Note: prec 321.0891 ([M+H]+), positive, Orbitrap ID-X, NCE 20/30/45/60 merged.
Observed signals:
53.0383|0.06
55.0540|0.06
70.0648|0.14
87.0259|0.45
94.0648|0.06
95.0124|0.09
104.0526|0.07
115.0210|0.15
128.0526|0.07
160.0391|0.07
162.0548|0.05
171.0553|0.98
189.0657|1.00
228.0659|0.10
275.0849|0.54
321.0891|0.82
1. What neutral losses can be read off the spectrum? CH2O2 (formic acid (or H2O + CO)) to 275.0849
2. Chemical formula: C15H16N2O4S
3. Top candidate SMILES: CC1(C)SC(CN2C(=O)c3ccccc3C2=O)NC1C(=O)O
